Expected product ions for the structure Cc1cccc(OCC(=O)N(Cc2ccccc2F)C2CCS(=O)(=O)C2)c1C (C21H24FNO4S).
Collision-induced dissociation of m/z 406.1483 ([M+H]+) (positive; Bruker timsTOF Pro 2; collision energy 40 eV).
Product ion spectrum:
below 5%	83.030,148.044 [C5H10NO2S+],213.107
5-30%	105.070 [C8H9+],135.081 [C9H11O+]
above 30% of base peak	109.045 [C7H6F+]
